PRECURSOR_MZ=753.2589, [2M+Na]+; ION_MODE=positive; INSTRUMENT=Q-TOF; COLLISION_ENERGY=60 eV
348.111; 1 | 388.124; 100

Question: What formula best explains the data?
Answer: C18H18F3N3O2
Question: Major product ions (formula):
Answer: 388.124 C18H18F3N3NaO2+
